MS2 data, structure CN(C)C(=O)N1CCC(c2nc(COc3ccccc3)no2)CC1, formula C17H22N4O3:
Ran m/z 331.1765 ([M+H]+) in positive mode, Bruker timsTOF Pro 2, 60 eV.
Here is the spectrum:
m/z,norm. int.
72.0445,78.2
77.0387,100.0
79.0544,15.0
80.0495,13.8
104.0498,32.2
120.0449,17.2
132.0449,26.0
133.0519,15.2
CCS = 174.4
